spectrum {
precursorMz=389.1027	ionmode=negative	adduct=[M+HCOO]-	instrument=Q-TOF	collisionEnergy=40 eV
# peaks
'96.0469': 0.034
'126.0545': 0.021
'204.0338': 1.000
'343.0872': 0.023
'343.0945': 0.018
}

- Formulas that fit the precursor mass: C17H17ClN4O2 (+1.4 ppm), C12H22FO8P (+2.5 ppm), C15H16N6O2S (-3.0 ppm), C9H15F3N6O5 (-3.2 ppm); 92 CHNOPSFCl formulas within 10 ppm
- From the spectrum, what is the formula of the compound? C17H17ClN4O2
- Structure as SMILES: O=C1NCC(O)CC12CN(c1ccnc(-c3cccc(Cl)c3)n1)C2
